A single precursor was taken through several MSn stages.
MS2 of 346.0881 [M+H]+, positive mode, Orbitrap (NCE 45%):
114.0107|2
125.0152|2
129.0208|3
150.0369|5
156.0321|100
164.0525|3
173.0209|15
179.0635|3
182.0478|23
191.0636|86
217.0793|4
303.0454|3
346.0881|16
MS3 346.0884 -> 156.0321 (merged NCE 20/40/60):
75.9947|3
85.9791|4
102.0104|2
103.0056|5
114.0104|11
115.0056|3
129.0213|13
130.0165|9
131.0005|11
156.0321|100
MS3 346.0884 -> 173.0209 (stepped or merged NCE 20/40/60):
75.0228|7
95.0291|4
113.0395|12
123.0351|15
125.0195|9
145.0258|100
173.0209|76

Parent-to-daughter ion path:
C16H17ClN5S+ -(C10H10N2S)-> C6H7ClN3+
Formula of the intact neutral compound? C16H16ClN5S. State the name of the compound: 2-[4-(5-chloropyrimidin-2-yl)piperazin-1-yl]-4-methyl-1,3-benzothiazole. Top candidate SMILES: Cc1cccc2sc(N3CCN(c4ncc(Cl)cn4)CC3)nc12.
